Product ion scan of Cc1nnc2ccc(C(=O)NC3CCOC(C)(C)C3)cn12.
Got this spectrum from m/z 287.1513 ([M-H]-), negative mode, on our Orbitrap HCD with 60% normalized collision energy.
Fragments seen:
           mz  norm. int. %    assignment
     132.0562           100       C7H6N3-
      91.0296            83
      50.0031            29          C3N-
     103.0299            17       C6H3N2-
